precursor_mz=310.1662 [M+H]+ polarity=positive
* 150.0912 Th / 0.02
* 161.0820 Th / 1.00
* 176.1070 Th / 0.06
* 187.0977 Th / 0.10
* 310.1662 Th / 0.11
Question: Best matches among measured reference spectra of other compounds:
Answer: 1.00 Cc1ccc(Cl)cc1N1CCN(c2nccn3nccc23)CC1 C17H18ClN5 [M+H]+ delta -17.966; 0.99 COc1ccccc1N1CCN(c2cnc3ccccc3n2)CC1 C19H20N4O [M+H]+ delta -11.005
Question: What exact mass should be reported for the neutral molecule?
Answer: 309.1590
Question: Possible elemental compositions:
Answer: C17H19N5O (-0.1 ppm), C9H20F5N5O (+0.4 ppm), C13H24FNO6 (+0.5 ppm), C9H21ClFN9 (-1.0 ppm), C14H20FN5O2 (-3.8 ppm); 11 CHNOPSFCl formulas within 5 ppm
Question: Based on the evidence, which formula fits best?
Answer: C17H19N5O
Question: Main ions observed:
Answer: 187.0977 C10H11N4+; 176.1070 C11H14NO+; 161.0820 C8H9N4+
Question: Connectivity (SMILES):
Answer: COc1cccc(N2CCN(c3nccn4nccc34)CC2)c1
Question: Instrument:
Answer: Orbitrap ID-X
Question: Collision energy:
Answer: NCE 30%
